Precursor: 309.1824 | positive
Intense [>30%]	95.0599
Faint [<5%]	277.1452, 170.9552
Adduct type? [M+H]+. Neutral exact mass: 308.1749. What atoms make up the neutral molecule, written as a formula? C17H20N6. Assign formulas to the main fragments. 95.0599 C5H7N2+. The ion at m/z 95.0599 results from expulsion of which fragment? C12H14N4. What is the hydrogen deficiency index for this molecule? 11. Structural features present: tertiary amine, nitrile, pyridine, pyrrolidine, pyrazole. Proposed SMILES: Cn1cc(CN2CCC3CN(c4ccc(C#N)cn4)CC32)cn1. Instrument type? Orbitrap ID-X. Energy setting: NCE 30.
